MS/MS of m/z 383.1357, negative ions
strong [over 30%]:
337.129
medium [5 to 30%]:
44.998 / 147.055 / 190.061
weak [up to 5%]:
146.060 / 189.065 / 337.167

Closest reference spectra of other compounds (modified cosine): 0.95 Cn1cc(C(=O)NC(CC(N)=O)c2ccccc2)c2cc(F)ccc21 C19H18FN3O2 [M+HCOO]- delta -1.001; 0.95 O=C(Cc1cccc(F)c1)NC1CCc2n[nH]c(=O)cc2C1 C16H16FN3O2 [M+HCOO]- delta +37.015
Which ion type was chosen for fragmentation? [M+HCOO]-
Which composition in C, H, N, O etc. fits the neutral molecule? C18H18N4O3
Losses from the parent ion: CH2O2 (formic acid from the adduct) to 337.129
Structure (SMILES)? c1(C(=O)NC(Cc2ccccc2)C(N)=O)cnn2ccc(OC)cc12
Which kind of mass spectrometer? Orbitrap ID-X
Which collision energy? NCE 15
